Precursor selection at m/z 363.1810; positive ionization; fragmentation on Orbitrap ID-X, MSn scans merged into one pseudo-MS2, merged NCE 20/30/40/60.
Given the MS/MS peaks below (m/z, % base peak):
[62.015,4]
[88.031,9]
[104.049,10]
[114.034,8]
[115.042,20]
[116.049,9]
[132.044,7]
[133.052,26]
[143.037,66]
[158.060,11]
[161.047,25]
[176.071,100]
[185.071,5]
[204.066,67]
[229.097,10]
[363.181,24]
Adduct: [M+H]+
Formula: C21H22N4O2
Fragments: 158.060 C10H8NO+, 143.037 C9H5NO+, 115.042 C8H5N+
Rdbe: 13
Smiles: c12ccccc1c(OC)nc(C(=O)N1CCN(c3cnccc3C)CC1)c2
